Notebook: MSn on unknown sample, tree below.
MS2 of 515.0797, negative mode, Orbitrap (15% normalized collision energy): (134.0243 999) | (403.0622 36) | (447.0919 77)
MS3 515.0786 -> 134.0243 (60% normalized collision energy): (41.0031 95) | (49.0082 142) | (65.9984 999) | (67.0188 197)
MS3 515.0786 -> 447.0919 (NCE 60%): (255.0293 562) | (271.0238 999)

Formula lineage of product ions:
C21H13F6N4O5- -(C14H9F6N3O3)-> C7H4NO2-
Question: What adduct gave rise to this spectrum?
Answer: [M+HCOO]-
Question: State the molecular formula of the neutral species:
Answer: C20H12F6N4O3
Question: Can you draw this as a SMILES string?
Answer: O=C(Nc1cnn(Cc2ccc(C(F)(F)F)cc2C(F)(F)F)c1)c1cc(-c2ccco2)on1
Question: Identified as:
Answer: Ceapin-A7
